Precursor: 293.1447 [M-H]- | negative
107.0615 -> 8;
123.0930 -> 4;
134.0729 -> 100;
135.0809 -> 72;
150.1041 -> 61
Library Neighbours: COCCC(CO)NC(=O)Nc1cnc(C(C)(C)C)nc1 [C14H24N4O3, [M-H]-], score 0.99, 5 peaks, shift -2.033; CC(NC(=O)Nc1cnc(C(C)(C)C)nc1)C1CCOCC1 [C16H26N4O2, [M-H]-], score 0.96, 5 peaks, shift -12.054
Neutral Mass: 294.1514
Formula: C14H22N4OS
Smiles: CSC1(CNC(=O)Nc2cnc(C(C)(C)C)nc2)CC1
Instrument: Bruker timsTOF Pro 2
Collision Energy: 60 eV
Ccs: 179.7
